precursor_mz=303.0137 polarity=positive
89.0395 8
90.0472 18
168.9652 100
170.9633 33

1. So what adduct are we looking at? [M+H]+
2. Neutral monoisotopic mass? 302.0055
3. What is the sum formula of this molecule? C14H11BrN2O
4. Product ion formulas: 168.9652 C7H6Br+; 90.0472 C7H6+; 89.0395 C7H5+
5. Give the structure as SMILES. c1(C)ccn(Cc2ccccc2Br)c(=O)c1C#N
6. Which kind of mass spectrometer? Bruker timsTOF Pro 2
7. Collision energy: 40 eV
